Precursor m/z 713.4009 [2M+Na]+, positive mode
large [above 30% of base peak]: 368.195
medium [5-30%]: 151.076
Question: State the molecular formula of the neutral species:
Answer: C19H27N3O3
Question: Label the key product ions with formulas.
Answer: 368.195 C19H27N3NaO3+, 151.076 C9H11O2+
Question: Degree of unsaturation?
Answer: 8
Question: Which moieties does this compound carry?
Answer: amide; lactam; benzene ring
Question: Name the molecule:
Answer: N-[(2R)-2-[(4-ethylphenyl)formamido]propyl]-1-methyl-6-oxopiperidine-2-carboxamide
Question: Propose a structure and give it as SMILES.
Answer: CCc1ccc(C(=O)NC(C)CNC(=O)C2CCCC(=O)N2C)cc1
Question: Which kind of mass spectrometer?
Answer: Bruker timsTOF Pro 2
Question: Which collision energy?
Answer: 60 eV
Question: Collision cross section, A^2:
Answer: 271.2
